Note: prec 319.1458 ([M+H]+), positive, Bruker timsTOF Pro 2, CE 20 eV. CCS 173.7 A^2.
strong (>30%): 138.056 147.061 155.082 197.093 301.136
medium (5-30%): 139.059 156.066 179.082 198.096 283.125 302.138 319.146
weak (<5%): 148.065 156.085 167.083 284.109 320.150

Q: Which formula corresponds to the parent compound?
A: C17H19FN2O3
Q: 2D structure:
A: c1ccc(F)cc1C1CC(O)CN1C(=O)c1coc(CCC)n1
